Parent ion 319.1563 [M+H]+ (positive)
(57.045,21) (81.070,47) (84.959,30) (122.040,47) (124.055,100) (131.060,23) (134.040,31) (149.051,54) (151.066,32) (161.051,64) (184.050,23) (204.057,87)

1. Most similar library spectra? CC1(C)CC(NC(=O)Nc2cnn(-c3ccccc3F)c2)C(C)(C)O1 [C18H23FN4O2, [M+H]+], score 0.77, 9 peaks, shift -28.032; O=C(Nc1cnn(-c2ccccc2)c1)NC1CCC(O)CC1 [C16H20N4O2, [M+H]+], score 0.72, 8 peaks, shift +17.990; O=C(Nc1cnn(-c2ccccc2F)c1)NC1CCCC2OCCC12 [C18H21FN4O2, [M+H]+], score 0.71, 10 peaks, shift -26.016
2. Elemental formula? C16H19FN4O2
3. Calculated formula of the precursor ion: C16H20FN4O2+
4. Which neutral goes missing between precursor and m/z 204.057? C6H13NO
5. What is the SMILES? O=C(Nc1cnn(-c2ccccc2F)c1)NC1CCC(O)CC1
6. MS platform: Orbitrap ID-X
7. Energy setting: NCE 60%
